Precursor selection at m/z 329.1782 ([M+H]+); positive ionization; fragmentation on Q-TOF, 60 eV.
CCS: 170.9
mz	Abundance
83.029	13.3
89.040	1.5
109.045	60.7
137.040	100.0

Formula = C18H21FN4O
Fragments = 137.040 C8H6FO+, 109.045 C7H6F+
Smiles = Cc1cccc(C(=O)N2CCC(n3ncc4c3CNC4)CC2)c1F
Name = 1-(2-fluoro-3-methylbenzoyl)-4-{1H,4H,5H,6H-pyrrolo[3,4-c]pyrazol-1-yl}piperidine
